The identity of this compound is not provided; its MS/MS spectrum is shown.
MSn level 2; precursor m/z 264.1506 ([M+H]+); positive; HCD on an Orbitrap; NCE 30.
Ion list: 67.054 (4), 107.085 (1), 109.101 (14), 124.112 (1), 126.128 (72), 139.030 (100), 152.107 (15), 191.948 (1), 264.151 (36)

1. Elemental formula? C14H18FN3O
2. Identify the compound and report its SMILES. O=C(Nc1ccc(F)nc1)N1CC2CCCC(C2)C1
